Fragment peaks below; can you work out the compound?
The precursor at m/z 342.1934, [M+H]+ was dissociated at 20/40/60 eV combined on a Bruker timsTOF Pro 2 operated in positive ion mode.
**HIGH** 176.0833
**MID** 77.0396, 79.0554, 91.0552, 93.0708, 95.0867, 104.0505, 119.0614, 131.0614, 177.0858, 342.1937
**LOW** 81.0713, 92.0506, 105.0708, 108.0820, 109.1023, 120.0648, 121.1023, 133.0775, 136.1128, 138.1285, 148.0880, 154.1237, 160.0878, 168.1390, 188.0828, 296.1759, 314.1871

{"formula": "C18H23N5O2", "smiles": "O=C(Cn1nnnc1-c1ccccc1)NCC1CCOC2(CCC2)C1"}
